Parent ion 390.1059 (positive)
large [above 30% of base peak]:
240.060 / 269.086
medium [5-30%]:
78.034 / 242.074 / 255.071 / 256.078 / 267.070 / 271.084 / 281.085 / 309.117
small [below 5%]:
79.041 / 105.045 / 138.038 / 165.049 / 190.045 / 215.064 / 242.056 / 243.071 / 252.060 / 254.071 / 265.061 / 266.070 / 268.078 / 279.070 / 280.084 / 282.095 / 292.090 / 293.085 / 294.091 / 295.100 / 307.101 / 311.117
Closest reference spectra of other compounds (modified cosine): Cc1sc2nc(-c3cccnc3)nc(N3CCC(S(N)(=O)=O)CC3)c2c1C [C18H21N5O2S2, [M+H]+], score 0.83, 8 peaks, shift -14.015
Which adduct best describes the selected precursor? [M+H]+
Which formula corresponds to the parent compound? C17H19N5O2S2
Peak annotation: 309.117 C17H17N4S+, 269.086 C14H13N4S+, 240.060 C13H10N3S+
Which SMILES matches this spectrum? Cc1sc2nc(-c3cccnc3)nc(N3CCC(S(N)(=O)=O)C3)c2c1C
Instrument: Bruker timsTOF Pro 2
Energy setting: 60 eV
CCS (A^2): 188.1
